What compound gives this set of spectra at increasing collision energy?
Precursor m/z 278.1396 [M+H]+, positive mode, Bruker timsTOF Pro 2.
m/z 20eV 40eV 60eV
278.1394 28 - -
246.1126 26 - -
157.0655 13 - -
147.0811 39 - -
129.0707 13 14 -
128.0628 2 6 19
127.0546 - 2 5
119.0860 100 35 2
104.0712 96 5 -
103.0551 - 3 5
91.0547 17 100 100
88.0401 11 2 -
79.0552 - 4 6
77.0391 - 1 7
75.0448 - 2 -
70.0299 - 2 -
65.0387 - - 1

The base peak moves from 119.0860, C9H11+, at the lowest energy to 91.0547, C7H7+, at the highest.
1. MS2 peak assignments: 246.1126 C14H16NO3+; 157.0655 C11H9O+; 147.0811 C10H11O+; 129.0707 C10H9+; 128.0628 C10H8+; 119.0860 C9H11+; 104.0712 C4H10NO2+; 91.0547 C7H7+
2. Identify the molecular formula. C15H19NO4
3. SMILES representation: COC(=O)CCNC(=O)C1(c2ccccc2)CC(O)C1
